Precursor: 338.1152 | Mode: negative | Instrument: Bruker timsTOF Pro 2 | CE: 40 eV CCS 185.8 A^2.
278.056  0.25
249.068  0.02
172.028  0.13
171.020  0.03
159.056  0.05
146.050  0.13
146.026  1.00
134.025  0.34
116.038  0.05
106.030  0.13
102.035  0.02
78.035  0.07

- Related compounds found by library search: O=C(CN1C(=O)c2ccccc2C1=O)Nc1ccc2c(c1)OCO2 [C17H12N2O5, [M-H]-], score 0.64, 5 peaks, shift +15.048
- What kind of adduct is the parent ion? [M-H]-
- Which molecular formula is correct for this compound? C18H17N3O4
- Elemental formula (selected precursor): C18H16N3O4-
- Top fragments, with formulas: 278.056 C15H8N3O3-; 172.028 C9H4N2O2-; 146.050 C8H6N2O-; 146.026 C8H4NO2-; 134.025 C7H4NO2-
- What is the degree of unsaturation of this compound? 12
- Enter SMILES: Cc1noc(-c2ccccc2C(=O)Nc2ccc(OCCO)cc2)n1
